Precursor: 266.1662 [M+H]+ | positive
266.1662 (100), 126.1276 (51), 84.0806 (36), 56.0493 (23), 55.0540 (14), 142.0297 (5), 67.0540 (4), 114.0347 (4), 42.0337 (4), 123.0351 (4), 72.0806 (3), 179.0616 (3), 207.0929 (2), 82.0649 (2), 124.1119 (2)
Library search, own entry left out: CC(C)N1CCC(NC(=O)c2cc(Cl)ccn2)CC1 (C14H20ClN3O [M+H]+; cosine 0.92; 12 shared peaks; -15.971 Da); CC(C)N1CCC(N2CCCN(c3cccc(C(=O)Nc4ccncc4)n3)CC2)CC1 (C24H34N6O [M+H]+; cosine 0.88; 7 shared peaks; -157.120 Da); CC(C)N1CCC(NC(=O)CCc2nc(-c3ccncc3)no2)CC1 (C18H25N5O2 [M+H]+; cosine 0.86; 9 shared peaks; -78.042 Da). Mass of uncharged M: 265.1590. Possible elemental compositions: C14H20FN3O (-0.4 ppm), C16H24ClN (-3.0 ppm), C17H19N3 (+3.9 ppm), C11H21F2N3O2 (-4.8 ppm). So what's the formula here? C14H20FN3O. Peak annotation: 126.1276 C8H16N+, 84.0806 C5H10N+, 67.0540 C5H7+, 56.0493 C3H6N+, 55.0540 C4H7+. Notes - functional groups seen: amide, tertiary amine, pyridine, piperidine, aryl fluoride. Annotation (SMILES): C(=O)(NC1CCN(C(C)C)CC1)c1ccc(F)cn1. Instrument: Orbitrap ID-X. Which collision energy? stepped or merged NCE 20/45/60.
